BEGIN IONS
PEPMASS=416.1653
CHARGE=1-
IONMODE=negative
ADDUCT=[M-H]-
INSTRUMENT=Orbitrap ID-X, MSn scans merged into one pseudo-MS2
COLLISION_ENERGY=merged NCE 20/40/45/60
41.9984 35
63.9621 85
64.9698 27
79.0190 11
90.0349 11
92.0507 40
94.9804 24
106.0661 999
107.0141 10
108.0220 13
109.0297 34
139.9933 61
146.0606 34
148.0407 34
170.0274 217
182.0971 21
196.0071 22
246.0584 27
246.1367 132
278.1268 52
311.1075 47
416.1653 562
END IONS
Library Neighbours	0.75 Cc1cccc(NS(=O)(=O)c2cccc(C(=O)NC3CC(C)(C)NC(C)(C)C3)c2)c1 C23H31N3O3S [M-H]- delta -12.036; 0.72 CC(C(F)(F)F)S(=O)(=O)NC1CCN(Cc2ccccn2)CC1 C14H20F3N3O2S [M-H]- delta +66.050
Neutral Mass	417.1722
Candidate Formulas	C21H27N3O4S (+0.8 ppm), C22H23N7S (-2.4 ppm), C13H31N5O6S2 (+2.4 ppm), C14H24FN9O3S (+4.5 ppm); 63 CHNOPSFCl formulas within 5 ppm
Formula	C21H27N3O4S
Fragments	311.1075 C14H19N2O4S-, 246.1367 C14H18N2O2-, 170.0274 C7H8NO2S-, 106.0661 C7H8N-, 63.9621 O2S-
Diagnostic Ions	41.9984 = cyanate
Rdbe	10
Groups	amide, tertiary amine, aniline nitrogen, sulfonamide, benzene ring, morpholine
Smiles	CC1CN(CCNC(=O)c2cccc(S(=O)(=O)N(C)c3ccccc3)c2)CCO1
